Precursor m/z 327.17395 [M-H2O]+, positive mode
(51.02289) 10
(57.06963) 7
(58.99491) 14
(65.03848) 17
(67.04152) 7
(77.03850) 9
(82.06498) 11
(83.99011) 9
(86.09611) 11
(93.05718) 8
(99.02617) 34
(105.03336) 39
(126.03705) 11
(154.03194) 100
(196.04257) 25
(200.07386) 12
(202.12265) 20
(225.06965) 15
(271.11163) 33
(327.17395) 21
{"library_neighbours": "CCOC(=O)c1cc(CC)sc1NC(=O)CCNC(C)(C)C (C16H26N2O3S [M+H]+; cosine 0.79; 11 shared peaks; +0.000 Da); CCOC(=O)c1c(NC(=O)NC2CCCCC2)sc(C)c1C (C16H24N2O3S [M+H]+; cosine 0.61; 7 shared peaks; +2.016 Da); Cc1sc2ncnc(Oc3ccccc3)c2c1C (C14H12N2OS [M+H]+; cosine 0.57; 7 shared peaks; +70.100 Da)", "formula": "C22H23N3O", "smiles": "Cc1ccc(NC(=O)N2CCn3cccc3C2c2ccccc2)cc1C", "instrument": "Orbitrap ID-X, MSn scans merged into one pseudo-MS2", "collision_energy": "merged NCE 20/30/40/60"}
